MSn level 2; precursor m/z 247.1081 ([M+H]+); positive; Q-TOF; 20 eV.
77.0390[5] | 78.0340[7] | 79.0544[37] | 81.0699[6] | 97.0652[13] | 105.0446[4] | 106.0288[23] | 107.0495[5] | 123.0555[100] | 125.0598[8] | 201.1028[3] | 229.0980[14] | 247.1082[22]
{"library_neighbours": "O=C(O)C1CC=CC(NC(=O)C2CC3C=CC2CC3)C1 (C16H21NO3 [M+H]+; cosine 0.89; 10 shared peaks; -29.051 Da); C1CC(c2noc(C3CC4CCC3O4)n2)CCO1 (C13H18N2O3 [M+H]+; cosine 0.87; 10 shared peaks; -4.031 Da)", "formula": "C13H14N2O3", "precursor_ion": "C13H15N2O3+", "fragments": "123.0555 C6H7N2O+, 106.0288 C6H4NO+, 79.0544 C6H7+", "smiles": "O=C(NC1CC(C(=O)O)C2CC12)c1ccccn1"}
